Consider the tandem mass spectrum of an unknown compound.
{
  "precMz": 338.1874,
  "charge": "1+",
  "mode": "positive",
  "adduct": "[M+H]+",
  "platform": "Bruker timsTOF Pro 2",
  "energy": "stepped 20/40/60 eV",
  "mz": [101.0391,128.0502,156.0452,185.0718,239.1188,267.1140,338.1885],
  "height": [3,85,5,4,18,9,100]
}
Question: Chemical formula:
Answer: C20H23N3O2
Question: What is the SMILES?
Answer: O=C(c1nccc2ccccc12)N1CCC(C(=O)N2CCCC2)CC1
Question: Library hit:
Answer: 1-[4-(pyrrolidine-1-carbonyl)piperidine-1-carbonyl]isoquinoline
